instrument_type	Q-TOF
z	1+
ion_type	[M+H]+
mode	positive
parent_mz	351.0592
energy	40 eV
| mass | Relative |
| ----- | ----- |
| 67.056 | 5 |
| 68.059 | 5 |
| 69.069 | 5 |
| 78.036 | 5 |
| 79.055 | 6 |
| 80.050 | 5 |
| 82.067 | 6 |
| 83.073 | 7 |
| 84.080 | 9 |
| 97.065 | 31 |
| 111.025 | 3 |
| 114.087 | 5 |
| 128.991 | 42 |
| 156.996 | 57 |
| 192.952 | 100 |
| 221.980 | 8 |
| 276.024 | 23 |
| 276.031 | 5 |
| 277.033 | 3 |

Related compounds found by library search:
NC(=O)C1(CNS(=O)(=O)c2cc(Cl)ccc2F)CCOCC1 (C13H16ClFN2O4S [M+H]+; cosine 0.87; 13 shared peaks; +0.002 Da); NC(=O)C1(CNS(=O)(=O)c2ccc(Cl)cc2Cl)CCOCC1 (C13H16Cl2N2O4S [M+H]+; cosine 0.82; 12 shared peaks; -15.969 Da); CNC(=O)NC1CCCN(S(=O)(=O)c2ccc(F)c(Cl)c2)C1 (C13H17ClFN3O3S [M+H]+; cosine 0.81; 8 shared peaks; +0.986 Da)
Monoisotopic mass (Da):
350.0503
Formula:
C13H16ClFN2O4S
Can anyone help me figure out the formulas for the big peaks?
276.024 C11H12ClFNO2S+; 192.952 C6H3ClFO2S+; 128.991 C6H3ClF+; 97.065 C6H9O+; 84.080 C5H10N+
SMILES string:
NC(=O)C1(CNS(=O)(=O)c2ccc(F)c(Cl)c2)CCOCC1
